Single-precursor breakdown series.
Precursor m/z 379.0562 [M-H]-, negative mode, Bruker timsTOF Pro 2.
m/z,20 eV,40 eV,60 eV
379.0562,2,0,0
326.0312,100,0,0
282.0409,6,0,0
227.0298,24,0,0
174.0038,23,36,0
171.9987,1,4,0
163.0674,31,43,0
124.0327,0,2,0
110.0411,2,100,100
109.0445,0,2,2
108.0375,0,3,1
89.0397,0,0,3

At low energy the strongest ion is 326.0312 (C14H10F2NO4S-), but at high energy 110.0411 (C6H5FN-) outgrows it.
Peak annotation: 326.0312 C14H10F2NO4S-, 227.0298 C9H8FN2O2S-, 163.0674 C9H8FN2-, 110.0411 C6H5FN-
Determine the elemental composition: C17H14F2N2O4S
Best-matching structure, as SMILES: S(=O)(=O)(c1cc(C(=O)O)cc(F)c1C)N(CCC#N)c1ccc(F)cc1
